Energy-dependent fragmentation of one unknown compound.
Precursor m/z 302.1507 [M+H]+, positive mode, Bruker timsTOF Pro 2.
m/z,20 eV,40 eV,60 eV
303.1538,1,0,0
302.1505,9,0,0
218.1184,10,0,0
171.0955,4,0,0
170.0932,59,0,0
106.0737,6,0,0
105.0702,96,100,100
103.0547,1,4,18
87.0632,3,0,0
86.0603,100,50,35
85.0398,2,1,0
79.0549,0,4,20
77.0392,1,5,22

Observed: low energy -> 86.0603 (C4H8NO+) base peak; high energy -> 105.0702 (C8H9+) base peak.
- Write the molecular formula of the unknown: C16H19N3O3
- SMILES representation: Cc1cccc(CC(=O)N2CCOCC2c2nc(C)no2)c1
